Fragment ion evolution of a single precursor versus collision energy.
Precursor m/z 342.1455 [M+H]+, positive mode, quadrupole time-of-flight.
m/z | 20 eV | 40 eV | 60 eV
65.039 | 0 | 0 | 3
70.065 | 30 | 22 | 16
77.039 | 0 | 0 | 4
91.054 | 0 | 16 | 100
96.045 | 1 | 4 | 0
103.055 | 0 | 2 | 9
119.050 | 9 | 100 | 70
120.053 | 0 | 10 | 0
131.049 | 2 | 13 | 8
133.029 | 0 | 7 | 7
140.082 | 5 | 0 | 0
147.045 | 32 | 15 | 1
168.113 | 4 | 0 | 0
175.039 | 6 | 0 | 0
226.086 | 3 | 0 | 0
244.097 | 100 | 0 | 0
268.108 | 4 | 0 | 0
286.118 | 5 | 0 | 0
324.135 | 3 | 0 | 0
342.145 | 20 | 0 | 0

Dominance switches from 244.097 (C14H14NO3+) to 91.054 (C7H7+) across the collision energy range.
{"formula": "C18H19N3O4", "name": "3-[2-(5-ethyl-1,2,4-oxadiazol-3-yl)pyrrolidine-1-carbonyl]-3,4-dihydro-1H-2-benzopyran-1-one", "smiles": "CCc1nc(C2CCCN2C(=O)C2Cc3ccccc3C(=O)O2)no1"}
